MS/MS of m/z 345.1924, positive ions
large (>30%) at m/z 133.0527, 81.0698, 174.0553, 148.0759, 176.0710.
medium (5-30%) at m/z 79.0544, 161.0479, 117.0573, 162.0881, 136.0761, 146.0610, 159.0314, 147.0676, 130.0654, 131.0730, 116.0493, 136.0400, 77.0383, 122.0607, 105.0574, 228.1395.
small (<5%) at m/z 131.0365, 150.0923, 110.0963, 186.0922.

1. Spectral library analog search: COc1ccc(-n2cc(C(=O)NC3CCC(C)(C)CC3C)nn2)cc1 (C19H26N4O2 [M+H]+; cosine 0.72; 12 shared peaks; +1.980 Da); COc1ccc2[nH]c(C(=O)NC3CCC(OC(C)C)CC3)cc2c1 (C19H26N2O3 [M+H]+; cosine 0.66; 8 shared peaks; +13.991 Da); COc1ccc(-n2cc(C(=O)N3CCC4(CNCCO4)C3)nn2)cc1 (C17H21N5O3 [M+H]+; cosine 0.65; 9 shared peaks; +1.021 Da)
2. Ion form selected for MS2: [M+H]+
3. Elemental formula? C18H24N4O3
4. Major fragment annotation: 147.0676 C7H7N4+; 136.0761 C8H10NO+; 133.0527 C6H5N4+; 122.0607 C7H8NO+; 105.0574 C7H7N+; 81.0698 C6H9+; 79.0544 C6H7+; 77.0383 C6H5+
5. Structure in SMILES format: COc1ccc(-n2cc(C(=O)N(C)C3CCC(OC)CC3)nn2)cc1
6. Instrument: Bruker timsTOF Pro 2
7. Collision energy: 40 eV
8. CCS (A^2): 183.5
